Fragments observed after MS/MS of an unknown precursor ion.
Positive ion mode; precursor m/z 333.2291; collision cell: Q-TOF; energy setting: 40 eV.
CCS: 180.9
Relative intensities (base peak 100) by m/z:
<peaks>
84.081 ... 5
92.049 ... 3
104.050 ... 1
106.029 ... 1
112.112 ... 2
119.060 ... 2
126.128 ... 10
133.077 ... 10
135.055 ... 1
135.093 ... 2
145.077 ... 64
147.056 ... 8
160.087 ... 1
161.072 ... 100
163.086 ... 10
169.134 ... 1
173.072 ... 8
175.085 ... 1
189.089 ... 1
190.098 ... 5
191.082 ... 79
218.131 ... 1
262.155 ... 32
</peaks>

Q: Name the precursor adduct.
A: [M+H]+
Q: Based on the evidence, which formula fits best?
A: C18H28N4O2
Q: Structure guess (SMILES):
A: CCC(CNC(=O)c1cccnc1N1CCOCC1)N1CCCC1
